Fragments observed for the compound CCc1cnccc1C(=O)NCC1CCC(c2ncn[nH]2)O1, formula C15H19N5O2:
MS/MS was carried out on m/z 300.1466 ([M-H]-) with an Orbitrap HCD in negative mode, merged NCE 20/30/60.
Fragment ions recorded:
41.0140	3
41.9981	7 CNO-
68.0249	4 C2H2N3-
84.0086	4 C3H2NO2-
94.0406	3 C4H4N3-
96.0198	6 C3H2N3O-
108.0562	59 C5H6N3-
149.0714	9 C8H9N2O-
175.0870	3 C10H11N2O-
191.0819	37 C10H11N2O2-
282.1355	9 C15H16N5O-
300.1460	100 C15H18N5O2-
